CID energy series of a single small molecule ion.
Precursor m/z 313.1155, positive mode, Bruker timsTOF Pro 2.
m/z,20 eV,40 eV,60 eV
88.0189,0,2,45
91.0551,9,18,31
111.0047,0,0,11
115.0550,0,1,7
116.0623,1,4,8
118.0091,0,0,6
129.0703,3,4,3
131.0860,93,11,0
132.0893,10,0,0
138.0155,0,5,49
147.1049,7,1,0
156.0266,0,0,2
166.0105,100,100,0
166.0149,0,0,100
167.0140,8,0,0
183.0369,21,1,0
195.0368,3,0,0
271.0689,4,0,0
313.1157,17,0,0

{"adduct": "[M+H]+", "fragments": "183.0369 C8H5F2N2O+; 166.0105 C8H2F2NO+; 138.0155 C7H2F2N+; 131.0860 C10H11+; 111.0047 C6HF2+", "formula": "C18H14F2N2O", "smiles": "N#Cc1cc(F)c(C(=O)NC2(Cc3ccccc3)CC2)c(F)c1"}
